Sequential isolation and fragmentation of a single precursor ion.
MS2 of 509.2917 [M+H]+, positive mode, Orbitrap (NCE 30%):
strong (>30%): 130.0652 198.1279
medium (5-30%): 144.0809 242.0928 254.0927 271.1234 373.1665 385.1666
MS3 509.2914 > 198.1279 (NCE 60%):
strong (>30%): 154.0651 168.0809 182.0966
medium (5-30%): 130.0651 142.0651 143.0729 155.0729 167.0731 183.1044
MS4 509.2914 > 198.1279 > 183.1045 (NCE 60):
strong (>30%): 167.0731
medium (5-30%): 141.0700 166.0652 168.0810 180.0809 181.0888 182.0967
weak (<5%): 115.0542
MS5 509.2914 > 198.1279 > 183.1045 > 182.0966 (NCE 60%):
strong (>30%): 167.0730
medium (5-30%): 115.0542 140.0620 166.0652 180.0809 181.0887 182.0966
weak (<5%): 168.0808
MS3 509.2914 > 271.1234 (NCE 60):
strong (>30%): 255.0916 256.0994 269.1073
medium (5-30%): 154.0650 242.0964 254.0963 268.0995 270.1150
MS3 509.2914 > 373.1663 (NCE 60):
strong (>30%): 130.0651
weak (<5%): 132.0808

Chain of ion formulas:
C32H37N4O2+ -(C18H21N3O2)-> C14H16N+ -(CH3)-> C13H13N+ -(H)-> C13H12N+
C32H37N4O2+ -(C13H22N2O2)-> C19H15N2+
C32H37N4O2+ -(C10H16)-> C22H21N4O2+
FORMULA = C32H36N4O2
CLASS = Indoles and derivatives / Pyrroloindoles
SMILES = C=CC(C)(C)C12CC3C(=O)N4C(CC5(C(C)(C)C=C)c6ccccc6NC45)C(=O)N3C1Nc1ccccc12
NAME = Amauromine
